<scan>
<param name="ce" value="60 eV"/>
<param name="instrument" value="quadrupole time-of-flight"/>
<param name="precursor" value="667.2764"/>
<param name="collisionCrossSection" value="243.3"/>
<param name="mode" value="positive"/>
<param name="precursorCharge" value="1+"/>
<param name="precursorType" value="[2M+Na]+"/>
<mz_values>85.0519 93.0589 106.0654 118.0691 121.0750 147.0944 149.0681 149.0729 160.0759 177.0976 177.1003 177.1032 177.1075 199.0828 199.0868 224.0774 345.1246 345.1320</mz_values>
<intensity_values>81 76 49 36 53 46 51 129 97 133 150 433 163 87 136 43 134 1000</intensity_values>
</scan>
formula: C18H18N4O2
groups: tertiary amine, benzene ring, pyridine, morpholine
smiles: C1CN(Cc2ccccn2)CC(c2noc(-c3ccccc3)n2)O1
